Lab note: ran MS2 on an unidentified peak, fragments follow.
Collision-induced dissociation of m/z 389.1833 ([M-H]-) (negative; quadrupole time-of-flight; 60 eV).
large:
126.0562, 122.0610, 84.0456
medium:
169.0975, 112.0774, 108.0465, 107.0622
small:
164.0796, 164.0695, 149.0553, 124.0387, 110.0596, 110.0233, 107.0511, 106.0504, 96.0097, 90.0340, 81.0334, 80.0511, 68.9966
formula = C19H26N4O5
smiles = O=C(NCC1(O)CN(C(=O)C2CCC(=O)N(C)C2)C1)c1oc(C2CC2)nc1C
